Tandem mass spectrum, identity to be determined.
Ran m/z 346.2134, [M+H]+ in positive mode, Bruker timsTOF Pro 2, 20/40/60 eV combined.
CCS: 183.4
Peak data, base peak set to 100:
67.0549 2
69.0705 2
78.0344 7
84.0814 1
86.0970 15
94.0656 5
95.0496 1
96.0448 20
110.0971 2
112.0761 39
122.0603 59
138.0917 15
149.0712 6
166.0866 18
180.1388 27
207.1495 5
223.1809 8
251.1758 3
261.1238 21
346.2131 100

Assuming [M+H]+, subtracting the adduct gives 346.2134 - 1.0073 = 345.2061 Da for the neutral.
27 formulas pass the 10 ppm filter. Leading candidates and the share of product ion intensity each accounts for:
C19H27N3O3 +2.6 ppm, 98%
C13H28N7O2P +5.5 ppm, 90%
C12H24FN9O2 +7.0 ppm, 90%
Fragments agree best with C19H27N3O3, which has 8 rings plus double bonds and a +2.6 ppm error.
So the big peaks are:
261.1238 C14H17N2O3+, loss of piperidine (C5H11N)
180.1388 C11H18NO+, loss of C8H10N2O2
166.0866 C9H12NO2+, loss of C10H16N2O
138.0917 C8H12NO+, loss of C11H16N2O2
122.0603 C7H8NO+, loss of C12H20N2O2
112.0761 C6H10NO+, loss of C13H18N2O2
96.0448 C5H6NO+, loss of C14H22N2O2
Structural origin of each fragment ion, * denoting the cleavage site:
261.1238 *C(=O)C1CCC(NC(=O)C(C)Oc2cccnc2)C1
180.1388 *C1CCC(C(=O)N2CCCCC2)C1
166.0866 *C(=O)C1CCC(NC(=O)C(*)C)C1
122.0603 *C(C)Oc1cccnc1
Structure: C1CCCCN1C(=O)C1CCC(NC(=O)C(C)Oc2cccnc2)C1 (C19H27N3O3).
